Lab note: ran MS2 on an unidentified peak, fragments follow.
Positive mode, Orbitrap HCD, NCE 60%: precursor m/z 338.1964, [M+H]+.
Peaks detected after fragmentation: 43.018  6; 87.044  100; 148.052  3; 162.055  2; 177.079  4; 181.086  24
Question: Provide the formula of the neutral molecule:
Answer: C18H27NO5
Question: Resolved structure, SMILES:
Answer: COc1cc(C2NCCC3(OCCO3)C2(C)C)cc(OC)c1OC
